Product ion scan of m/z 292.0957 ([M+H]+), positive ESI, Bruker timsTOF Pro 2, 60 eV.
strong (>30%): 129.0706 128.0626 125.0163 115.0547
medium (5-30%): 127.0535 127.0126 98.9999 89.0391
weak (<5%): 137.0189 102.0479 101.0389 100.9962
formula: C13H14ClN5O
smiles: O=C(Cn1cnnn1)NC(c1ccc(Cl)cc1)C1CC1
